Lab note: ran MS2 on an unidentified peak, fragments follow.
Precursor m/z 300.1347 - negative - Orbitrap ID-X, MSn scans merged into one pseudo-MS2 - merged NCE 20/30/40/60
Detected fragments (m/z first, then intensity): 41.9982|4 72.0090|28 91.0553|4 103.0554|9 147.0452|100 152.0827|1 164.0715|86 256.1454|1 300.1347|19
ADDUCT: [M-H]-
NEUTRAL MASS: 301.1426
DIAGNOSTIC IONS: 41.9982 = cyanate
FORMULA: C16H19N3O3
SMILES: Cc1n[nH]c(C)c1CC(=O)NC(Cc1ccccc1)C(=O)O
